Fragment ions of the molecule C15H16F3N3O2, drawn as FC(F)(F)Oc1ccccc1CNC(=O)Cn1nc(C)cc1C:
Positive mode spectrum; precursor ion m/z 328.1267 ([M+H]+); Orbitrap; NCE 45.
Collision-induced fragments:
[109.045, 100] [109.076, 78] [C6H9N2+] [175.036, 75] [C8H6F3O+] [283.106, 11] [137.071, 11] [C7H9N2O+] [97.076, 4] [C5H9N2+] [328.125, 2] [C15H17F3N3O2+] [121.076, 2] [C7H9N2+]
